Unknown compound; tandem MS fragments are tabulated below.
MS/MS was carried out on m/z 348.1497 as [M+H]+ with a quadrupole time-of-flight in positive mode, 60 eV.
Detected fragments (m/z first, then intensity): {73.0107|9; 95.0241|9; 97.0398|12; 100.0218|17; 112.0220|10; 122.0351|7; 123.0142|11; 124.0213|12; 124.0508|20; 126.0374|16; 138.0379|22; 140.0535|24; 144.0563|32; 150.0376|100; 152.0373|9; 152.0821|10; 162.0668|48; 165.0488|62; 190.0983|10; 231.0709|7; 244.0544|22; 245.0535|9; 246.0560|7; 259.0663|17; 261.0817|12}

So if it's [M+H]+, the molecule itself is 348.1497 - 1.0073 = 347.1424 Da.
My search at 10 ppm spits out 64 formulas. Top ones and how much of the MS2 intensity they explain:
C13H22FN5O3S -0.9 ppm, 83%
C14H26N3O3PS -2.4 ppm, 86%
C16H21N5O2S +2.4 ppm, 97%
C11H22ClN9S +4.8 ppm, 85%
Best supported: C16H21N5O2S, mass error +2.4 ppm, RDBE 9.
Going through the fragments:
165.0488 C8H9N2S+, loss of C8H13N3O2
162.0668 C8H8N3O+, loss of C8H14N2OS
150.0376 C8H8NS+, loss of C8H14N4O2
144.0563 C8H6N3+, loss of C8H16N2O2S
140.0535 C7H10NS+, loss of C9H12N4O2
Explained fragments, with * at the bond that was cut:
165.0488 *N1CCC(*)(c2nc(C)cs2)C1
Compound: CCn1ccnc(N2CCC(NC(C)=O)(c3nc(C)cs3)C2)c1=O; Formula: C16H21N5O2S
